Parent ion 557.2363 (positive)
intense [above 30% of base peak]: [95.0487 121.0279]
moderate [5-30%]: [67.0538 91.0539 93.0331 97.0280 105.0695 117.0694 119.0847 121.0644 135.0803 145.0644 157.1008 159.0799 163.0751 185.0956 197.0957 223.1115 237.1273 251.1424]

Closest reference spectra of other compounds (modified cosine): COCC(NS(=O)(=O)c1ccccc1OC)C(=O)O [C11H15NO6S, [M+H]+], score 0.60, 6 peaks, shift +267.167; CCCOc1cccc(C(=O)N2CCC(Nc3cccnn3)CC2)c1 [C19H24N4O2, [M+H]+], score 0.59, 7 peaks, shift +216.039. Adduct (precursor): [M+H-H2O]+. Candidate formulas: C26H46Cl2F2N2OS2 (-0.1 ppm), C27H36ClFN8OS (-1.6 ppm), C19H43Cl2F2N6O5P (+3.2 ppm), C30H38O11 (-3.2 ppm), C19H36F6N6O5S (+4.1 ppm); 265 CHNOPSFCl formulas within 5 ppm. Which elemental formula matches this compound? C30H38O11. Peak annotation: 197.0957 C14H13O+, 163.0751 C10H11O2+, 135.0803 C9H11O+, 121.0279 C7H5O2+, 97.0280 C5H5O2+, 95.0487 C6H7O+, 93.0331 C6H5O+, 67.0538 C5H7+. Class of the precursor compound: Lipids and lipid-like molecules / Prenol lipids. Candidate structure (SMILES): CC(=O)OC1CC(O)C23COC(O)C1(C)C2CC(O)C1(C)C2C(=O)CC(c4ccoc4)C2(C)C(OC(C)=O)C(=O)C13. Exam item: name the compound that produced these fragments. Isochuanliansu. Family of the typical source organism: Meliaceae. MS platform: Orbitrap ID-X. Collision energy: 60% (normalized).
